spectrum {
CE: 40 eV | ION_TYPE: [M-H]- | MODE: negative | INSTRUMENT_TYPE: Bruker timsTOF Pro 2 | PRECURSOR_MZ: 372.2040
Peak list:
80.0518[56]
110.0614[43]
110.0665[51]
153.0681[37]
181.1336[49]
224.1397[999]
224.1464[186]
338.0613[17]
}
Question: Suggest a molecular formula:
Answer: C19H27N5O3
Question: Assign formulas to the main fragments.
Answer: 224.1397 C11H18N3O2-, 181.1336 C10H17N2O-, 153.0681 C7H9N2O2-, 110.0614 C6H8NO-, 80.0518 C5H6N-
Question: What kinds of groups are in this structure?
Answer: amide, urea, benzene ring, piperidine, pyrrolidine
Question: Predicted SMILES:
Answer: NC(=O)Nc1ccc(CNC(=O)C2CCN(C(=O)N3CCCC3)CC2)cc1
